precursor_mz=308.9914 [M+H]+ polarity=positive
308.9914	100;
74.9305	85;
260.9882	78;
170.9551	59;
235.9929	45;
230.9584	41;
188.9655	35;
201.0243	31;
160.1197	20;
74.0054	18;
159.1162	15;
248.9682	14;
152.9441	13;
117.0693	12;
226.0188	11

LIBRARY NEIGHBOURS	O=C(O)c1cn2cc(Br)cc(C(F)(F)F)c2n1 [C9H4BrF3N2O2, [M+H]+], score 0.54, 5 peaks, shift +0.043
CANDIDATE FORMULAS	C13H9ClN2OS2 (-1.2 ppm), C8H6FN2O8P (-1.5 ppm), C5H11Cl2FN6S2 (-2.1 ppm); 41 CHNOPSFCl formulas within 5 ppm
FORMULA	C13H9ClN2OS2
FRAGMENTS	260.9882 C12H6ClN2OS+; 226.0188 C12H6N2OS+
GROUPS	thioether; benzene ring; thiophene; pyrimidine; aryl chloride
SMILES	CSc1nc2scc(-c3ccc(Cl)cc3)c2c(=O)[nH]1
INSTRUMENT	Orbitrap ID-X
COLLISION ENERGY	stepped or merged NCE 20/45/60
